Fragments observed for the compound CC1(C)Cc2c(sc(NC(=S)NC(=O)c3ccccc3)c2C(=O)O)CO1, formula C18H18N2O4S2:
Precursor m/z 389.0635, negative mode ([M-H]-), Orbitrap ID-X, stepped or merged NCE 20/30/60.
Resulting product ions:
226.0535 Th, 1.000 C10H12NO3S-
174.9555 Th, 0.450 C8HNS2-
182.0638 Th, 0.319 C9H12NOS-
268.0103 Th, 0.219 C11H10NO3S2-
165.9785 Th, 0.170 C7H4NS2-
41.9982 Th, 0.158 CNO-
124.0221 Th, 0.150 C6H6NS-
224.0195 Th, 0.129 C10H10NOS2-
168.0116 Th, 0.126 C7H6NO2S-
355.0731 Th, 0.110
